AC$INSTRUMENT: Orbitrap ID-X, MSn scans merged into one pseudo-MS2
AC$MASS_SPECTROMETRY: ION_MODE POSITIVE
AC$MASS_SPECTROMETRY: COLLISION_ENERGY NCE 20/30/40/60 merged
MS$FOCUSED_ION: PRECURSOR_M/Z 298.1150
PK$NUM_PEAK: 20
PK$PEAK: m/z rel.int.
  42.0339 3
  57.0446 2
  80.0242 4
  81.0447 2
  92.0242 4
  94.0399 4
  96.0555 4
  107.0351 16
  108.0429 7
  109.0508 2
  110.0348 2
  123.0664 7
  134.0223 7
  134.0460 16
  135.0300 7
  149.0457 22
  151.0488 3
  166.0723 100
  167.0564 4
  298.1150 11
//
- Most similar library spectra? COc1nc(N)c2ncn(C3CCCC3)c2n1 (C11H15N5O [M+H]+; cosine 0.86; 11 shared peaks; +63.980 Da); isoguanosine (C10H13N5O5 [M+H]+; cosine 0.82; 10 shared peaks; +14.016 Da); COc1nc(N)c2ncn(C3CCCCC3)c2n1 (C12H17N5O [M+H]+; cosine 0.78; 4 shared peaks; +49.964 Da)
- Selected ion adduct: [M+H]+
- Which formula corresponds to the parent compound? C11H15N5O5
- Classification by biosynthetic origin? Carbohydrates / Nucleosides / Purine nucleos(t)ides
- Annotation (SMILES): COc1nc(N)c2ncn(C3OC(CO)C(O)C3O)c2n1
- Compound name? Spongosine
- Has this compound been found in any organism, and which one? Vibrio harveyi
